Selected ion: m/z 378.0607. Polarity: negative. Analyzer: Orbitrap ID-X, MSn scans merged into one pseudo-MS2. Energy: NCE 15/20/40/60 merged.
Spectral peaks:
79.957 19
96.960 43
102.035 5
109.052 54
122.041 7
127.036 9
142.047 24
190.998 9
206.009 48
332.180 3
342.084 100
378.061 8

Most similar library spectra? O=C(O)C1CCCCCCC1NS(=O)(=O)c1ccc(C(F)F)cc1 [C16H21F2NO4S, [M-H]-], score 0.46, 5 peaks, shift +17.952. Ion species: [M+Cl]-. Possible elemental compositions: C13H15F2N5O2S (-0.4 ppm), C10H22ClN5O2S2 (+2.8 ppm), C9H22N5O3PS2 (+3.3 ppm), C10H16F3N5O3S (-3.8 ppm); 39 CHNOPSFCl formulas within 5 ppm. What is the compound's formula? C13H15F2N5O2S. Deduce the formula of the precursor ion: C13H15ClF2N5O2S-. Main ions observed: 342.084 C13H14F2N5O2S-; 206.009 C7H6F2NO2S-; 109.052 C4H5N4-. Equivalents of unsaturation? 8. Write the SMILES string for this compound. O=S(=O)(c1cccc(C(F)F)c1)N1CCN(c2ncn[nH]2)CC1.
